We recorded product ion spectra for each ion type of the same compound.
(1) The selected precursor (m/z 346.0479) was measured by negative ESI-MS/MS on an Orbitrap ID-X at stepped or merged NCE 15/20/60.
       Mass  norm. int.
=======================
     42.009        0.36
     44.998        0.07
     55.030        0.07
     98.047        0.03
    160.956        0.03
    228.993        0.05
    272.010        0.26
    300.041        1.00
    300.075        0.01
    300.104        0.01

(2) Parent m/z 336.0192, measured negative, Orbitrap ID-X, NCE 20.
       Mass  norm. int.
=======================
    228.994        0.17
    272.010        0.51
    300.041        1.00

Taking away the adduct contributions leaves 301.0497 from 346.0479 as [M+HCOO]-; 301.0498 from 336.0192 as [M+Cl]-.
{"formula": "C11H13Cl2N5O", "fragments": "from the [M+Cl]- precursor, 300.041 C11H12Cl2N5O-; 272.010 C9H8Cl2N5O-", "smiles": "n1nc(NCc2cc(Cl)cc(Cl)c2OCC)n(C)n1"}
